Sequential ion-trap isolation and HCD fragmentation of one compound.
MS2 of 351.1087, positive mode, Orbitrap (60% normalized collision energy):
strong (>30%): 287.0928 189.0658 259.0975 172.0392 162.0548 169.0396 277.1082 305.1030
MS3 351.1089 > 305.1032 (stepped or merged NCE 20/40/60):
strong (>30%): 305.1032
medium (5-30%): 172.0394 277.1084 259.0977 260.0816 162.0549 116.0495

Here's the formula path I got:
C18H15N4O4+ -(CH2O2)-> C17H13N4O2+
1. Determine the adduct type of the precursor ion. [M+H]+
2. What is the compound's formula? C18H14N4O4
3. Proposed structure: O=C(O)c1cccc(Nc2ccnc(Nc3ccccc3C(=O)O)n2)c1
